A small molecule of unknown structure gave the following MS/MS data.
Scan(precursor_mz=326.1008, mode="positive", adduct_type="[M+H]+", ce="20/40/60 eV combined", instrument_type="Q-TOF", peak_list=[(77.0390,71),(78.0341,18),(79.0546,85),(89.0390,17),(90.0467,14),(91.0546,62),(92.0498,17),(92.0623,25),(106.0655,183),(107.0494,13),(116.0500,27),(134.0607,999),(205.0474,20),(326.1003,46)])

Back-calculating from [M+H]+, 326.1008 - 1.0073 yields a neutral mass of 325.0935 Da.
62 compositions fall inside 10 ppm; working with C16H14F3NO3 (+2.9 ppm; RDBE 9).
Fragment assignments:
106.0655 C7H8N+, loss of C9H7F3O3
91.0546 C7H7+, loss of C9H8F3NO3; benzyl/tropylium
79.0546 C6H7+, loss of C10H8F3NO3
77.0390 C6H5+, loss of C10H10F3NO3; phenyl
Matched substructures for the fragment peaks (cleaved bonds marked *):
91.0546 *Cc1cccc(*)c1
Best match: c1(C(N)=O)cccc(COc2ccccc2OCC(F)(F)F)c1 [C16H14F3NO3]
